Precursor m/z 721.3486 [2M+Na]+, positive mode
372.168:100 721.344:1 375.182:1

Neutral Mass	349.1790
Formula	C21H23N3O2
Precursor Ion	C42H46N6NaO4+
Fragments	372.168 C21H23N3NaO2+
Instrument	Bruker timsTOF Pro 2
Collision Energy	20 eV
Ccs	261.8
